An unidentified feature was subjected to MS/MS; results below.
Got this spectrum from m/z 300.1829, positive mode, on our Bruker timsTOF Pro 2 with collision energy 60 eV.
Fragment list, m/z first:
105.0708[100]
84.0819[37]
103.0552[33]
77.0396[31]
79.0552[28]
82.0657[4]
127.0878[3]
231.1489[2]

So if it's [M+H]+, the molecule itself is 300.1829 - 1.0073 = 299.1756 Da.
10 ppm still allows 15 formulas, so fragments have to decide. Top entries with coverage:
C13H22FN5O2 -0.4 ppm, 100%
C14H26N3O2P -2.1 ppm, 99%
C16H21N5O +3.4 ppm, 100%
C13H25N5OS -7.9 ppm, 99%
Equal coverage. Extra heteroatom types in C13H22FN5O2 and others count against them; C16H21N5O stands (+3.4 ppm, RDBE 9).
Product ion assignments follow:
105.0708 C8H9+, loss of C8H13N5O
103.0552 C8H7+, loss of C8H15N5O
84.0819 C5H10N+, loss of C11H12N4O
79.0552 C6H7+, loss of C10H15N5O
77.0396 C6H5+, loss of C10H17N5O; phenyl
Annotated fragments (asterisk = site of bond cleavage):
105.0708 *CCc1ccccc1
103.0552 *CCc1ccccc1
84.0819 *CC1CCCN1*
79.0552 *c1ccccc1
The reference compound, O=C(NCCc1ccccc1)N1CCCC1Cn1cncn1, has the formula C16H21N5O.
